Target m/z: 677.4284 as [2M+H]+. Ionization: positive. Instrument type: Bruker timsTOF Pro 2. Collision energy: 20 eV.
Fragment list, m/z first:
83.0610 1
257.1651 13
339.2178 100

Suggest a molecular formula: C20H26N4O
Exercise: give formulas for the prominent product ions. 339.2178 C20H27N4O+, 257.1651 C16H21N2O+
What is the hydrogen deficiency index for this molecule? 10
Proposed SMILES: CC(NC(=O)NCC1CC12CCCc1ccccc12)c1cnn(C)c1
